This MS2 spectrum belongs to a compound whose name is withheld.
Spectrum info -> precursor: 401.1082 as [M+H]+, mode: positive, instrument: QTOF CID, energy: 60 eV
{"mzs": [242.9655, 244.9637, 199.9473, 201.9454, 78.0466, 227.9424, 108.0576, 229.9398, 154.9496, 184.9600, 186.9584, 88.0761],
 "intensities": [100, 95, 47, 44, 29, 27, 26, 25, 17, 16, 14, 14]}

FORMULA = C17H25BrN2O4
SMILES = O=C(NCC(C)(C)N1CCOCC1)c1cc(OC)cc(Br)c1OC
NAME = 3-bromo-2,5-dimethoxy-N-[2-methyl-2-(morpholin-4-yl)propyl]benzamide
